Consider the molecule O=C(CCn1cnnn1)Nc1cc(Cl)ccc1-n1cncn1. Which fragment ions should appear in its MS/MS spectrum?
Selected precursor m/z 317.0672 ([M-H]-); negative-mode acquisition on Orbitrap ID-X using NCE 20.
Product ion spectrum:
# m/z	rel. int.
69.0201	0.83
166.0171	0.05
193.0278	0.84
217.0277	0.02
289.0603	0.10
317.0664	1.00
